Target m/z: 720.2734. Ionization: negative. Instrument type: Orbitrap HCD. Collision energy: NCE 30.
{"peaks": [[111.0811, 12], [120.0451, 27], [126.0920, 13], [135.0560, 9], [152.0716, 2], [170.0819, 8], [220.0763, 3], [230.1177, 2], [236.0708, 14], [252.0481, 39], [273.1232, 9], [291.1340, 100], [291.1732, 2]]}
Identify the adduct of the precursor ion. [M-H]-
MolecularFormula: C41H43N3O7S
Assigned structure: O=C(CCCCCCC(=O)Nc1ccc(C2OC(CSc3nc(-c4ccccc4)c(-c4ccccc4)o3)CC(c3ccc(CO)cc3)O2)cc1)NO
Identity: Tubacin
